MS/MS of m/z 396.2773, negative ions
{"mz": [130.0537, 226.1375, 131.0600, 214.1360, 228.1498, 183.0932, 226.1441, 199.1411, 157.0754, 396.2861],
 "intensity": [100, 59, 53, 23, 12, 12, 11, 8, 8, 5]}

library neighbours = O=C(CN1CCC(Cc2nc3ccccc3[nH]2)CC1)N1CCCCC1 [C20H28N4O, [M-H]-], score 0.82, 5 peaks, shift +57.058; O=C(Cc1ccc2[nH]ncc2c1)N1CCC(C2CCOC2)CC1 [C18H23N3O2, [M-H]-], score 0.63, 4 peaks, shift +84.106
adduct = [M-H]-
candidate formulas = C23H35N5O (+1.0 ppm), C19H40FNO6 (+1.5 ppm), C18H41FN3O3P (-6.0 ppm); 19 CHNOPSFCl formulas within 10 ppm
formula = C23H35N5O
precursor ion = C23H34N5O-
fragments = 228.1498 C14H18N3-; 131.0600 C8H7N2-; 130.0537 C8H6N2-
smiles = C1CN(C(C)C)CCC1NC(=O)CN1CCC(Cc2nc3ccccc3[nH]2)CC1
instrument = Bruker timsTOF Pro 2
collision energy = 60 eV
ccs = 196.9
